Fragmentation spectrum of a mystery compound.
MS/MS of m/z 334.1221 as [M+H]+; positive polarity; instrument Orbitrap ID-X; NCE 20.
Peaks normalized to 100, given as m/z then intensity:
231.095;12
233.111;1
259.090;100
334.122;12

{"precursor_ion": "C16H20N3O3S+", "neutral_losses": "C2H5NO2 (glycine) to 259.090", "formula": "C16H19N3O3S", "rdbe": "9", "groups": "carboxylic acid, amide, nitrile, thioether, pyridine", "smiles": "CCC1CCc2nc(SCC(=O)NCC(=O)O)c(C#N)cc2C1", "name": "({[(3-cyano-6-ethyl-5,6,7,8-tetrahydro-2-quinolinyl)sulfanyl]acetyl}amino)acetic acid"}
